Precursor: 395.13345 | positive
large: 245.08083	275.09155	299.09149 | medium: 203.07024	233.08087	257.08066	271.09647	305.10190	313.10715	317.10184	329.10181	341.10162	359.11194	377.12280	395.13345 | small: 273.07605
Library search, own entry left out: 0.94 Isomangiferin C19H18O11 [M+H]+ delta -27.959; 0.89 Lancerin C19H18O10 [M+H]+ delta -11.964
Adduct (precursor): [M+H]+
Mass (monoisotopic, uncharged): 394.1264
Which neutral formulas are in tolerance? C21H19FN4OS (-0.5 ppm), C19H22O9 (-0.5 ppm), C20H26O4S2 (-2.7 ppm), C14H21F6N2O2P (+4.3 ppm), C19H24FN2O2PS (-4.7 ppm); 81 CHNOPSFCl formulas within 5 ppm
Write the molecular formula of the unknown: C19H22O9
Note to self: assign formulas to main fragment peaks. 299.09149 C17H15O5+; 275.09155 C15H15O5+; 245.08083 C14H13O4+
Functional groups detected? ketone; phenol; alcohol; benzene ring
Predicted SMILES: CC(=O)Cc1cc(=O)c2c(C)cc(O)c(C3OC(CO)C(O)C(O)C3O)c2o1
Which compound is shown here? Aloeresin B
Typical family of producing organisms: Asphodelaceae
Instrument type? Orbitrap ID-X
Collision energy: NCE 30
